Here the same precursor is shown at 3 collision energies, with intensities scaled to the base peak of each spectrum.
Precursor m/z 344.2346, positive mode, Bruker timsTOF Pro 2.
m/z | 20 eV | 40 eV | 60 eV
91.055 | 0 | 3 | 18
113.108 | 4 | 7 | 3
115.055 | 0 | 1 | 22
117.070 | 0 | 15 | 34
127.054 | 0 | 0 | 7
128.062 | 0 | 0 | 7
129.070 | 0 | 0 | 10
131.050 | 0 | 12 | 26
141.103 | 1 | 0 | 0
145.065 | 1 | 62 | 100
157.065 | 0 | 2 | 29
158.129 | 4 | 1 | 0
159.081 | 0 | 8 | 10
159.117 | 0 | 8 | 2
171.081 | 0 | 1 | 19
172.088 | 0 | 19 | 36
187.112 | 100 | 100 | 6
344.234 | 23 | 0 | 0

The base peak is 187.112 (C13H15O+) when the collision energy is low and 145.065 (C10H9O+) when it is high.
Question: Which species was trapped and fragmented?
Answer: [M+H]+
Question: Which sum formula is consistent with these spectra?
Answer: C20H29N3O2
Question: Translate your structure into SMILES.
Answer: Cc1c(C(NC(=O)CN2CCN(C)CC2)C(C)C)oc2ccccc12
